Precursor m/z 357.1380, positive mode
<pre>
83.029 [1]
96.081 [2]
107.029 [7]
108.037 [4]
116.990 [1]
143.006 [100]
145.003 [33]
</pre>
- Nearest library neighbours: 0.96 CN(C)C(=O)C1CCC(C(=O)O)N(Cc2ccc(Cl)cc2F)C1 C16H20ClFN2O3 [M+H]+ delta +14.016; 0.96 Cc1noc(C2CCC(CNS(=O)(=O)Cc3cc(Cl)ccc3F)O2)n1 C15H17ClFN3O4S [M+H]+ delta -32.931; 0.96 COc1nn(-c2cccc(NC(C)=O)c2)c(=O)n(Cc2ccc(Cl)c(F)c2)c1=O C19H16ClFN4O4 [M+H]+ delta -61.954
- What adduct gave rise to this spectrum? [M+H]+
- What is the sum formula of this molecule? C17H22ClFN2O3
- Canonical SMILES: CC(=O)N(CC(=O)O)C1CCCN(Cc2ccc(F)cc2Cl)CC1
- Instrument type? Bruker timsTOF Pro 2
- Collision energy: 60 eV
- CCS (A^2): 177.8
